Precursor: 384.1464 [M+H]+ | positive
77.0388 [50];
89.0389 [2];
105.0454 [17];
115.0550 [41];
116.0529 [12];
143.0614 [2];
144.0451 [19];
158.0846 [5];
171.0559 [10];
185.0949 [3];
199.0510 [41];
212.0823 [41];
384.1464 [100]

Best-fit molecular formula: C22H17N5O2
Major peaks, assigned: 212.0823 C12H10N3O+; 199.0510 C11H7N2O2+; 171.0559 C10H7N2O+; 77.0388 C6H5+
Are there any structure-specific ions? 77.0388 = phenyl
What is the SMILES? Cc1nccc(-c2cccc(NC(=O)c3ccc(=O)n(-c4ccccc4)n3)c2)n1
MS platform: Bruker timsTOF Pro 2
CE: stepped 20/40/60 eV
CCS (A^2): 207.3
